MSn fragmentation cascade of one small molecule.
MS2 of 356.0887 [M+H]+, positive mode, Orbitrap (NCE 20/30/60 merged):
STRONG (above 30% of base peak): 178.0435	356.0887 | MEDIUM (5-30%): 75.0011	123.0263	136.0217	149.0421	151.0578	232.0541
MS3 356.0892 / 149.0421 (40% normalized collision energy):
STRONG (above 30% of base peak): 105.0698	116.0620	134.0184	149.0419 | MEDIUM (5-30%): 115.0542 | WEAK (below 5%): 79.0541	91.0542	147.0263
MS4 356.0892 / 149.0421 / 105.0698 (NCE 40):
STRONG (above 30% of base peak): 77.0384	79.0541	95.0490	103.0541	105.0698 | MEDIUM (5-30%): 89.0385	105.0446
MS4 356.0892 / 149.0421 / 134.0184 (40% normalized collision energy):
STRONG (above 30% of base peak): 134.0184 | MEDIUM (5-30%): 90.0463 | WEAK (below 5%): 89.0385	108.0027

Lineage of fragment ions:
C18H18N3OS2+, minus C9H9N3OS gives C9H9S+, minus CS gives C8H9+
C18H18N3OS2+, minus C9H9N3OS gives C9H9S+, minus CH3 gives C8H6S+
- Based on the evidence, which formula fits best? C18H17N3OS2
- Suggested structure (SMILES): CCC(Sc1ccccc1)C(=O)Nc1nnc(-c2ccccc2)s1
